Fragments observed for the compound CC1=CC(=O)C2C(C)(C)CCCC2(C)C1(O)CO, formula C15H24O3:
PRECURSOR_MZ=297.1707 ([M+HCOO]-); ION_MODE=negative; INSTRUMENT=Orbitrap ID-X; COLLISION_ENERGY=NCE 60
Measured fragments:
Mass: 44.998 190.099 205.123 206.131
relative abundance: 100 12 4 5
